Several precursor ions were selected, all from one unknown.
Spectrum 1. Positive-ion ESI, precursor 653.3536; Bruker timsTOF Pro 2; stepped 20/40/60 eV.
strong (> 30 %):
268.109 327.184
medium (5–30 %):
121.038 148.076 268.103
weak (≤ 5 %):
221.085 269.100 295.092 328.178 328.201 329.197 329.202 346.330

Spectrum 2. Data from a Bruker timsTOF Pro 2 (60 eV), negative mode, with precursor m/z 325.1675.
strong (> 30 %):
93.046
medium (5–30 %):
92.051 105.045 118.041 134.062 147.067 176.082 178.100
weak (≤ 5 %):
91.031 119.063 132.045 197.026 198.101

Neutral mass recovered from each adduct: 326.1732 from 653.3536 as [2M+H]+, 326.1748 from 325.1675 as [M-H]-.
formula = C18H22N4O2
fragments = from the [2M+H]+ precursor, 327.184 C18H23N4O2+, 268.109 C15H14N3O2+, 148.076 C9H10NO+, 121.038 C6H5N2O+
smiles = CCCNC(=O)c1ccc(NCc2cccc(NC(C)=O)c2)nc1
